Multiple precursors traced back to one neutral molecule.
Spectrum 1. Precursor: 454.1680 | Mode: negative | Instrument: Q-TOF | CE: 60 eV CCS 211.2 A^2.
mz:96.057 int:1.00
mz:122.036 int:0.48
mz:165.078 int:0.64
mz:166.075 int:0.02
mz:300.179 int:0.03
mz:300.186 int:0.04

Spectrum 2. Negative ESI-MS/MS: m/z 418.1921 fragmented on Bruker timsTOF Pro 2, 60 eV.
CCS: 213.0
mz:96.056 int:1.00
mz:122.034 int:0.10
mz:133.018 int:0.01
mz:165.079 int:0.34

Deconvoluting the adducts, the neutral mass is 419.1986 from 454.1680 as [M+Cl]-; 419.1994 from 418.1921 as [M-H]-.
- Based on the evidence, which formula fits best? C20H29N5O3S
- Fragment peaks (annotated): from the [M+Cl]- precursor, 165.078 C7H9N4O-; 122.036 C5H4N3O-; 96.057 C4H6N3-
- Canonical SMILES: Cc1cc(NC(=O)CN(C)Cc2ccccc2N(C)C)n(C2CCS(=O)(=O)C2)n1
